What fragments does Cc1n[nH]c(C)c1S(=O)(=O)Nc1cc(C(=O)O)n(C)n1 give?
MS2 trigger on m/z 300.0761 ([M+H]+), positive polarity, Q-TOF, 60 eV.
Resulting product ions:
[97.077, 999] [C5H9N2+]
[140.046, 815] [C5H6N3O2+]
[95.061, 687] [C5H7N2+]
[98.024, 539]
[152.047, 386]
[141.054, 326]
[110.035, 314] [C4H4N3O+]
[81.045, 215] [C4H5N2+]
[80.014, 131]
[108.057, 76] [C5H6N3+]
[85.029, 74]
[98.072, 70] [C4H8N3+]
[124.051, 53] [C5H6N3O+]
[159.022, 50] [C5H7N2O2S+]
[120.019, 41] [C5H2N3O+]
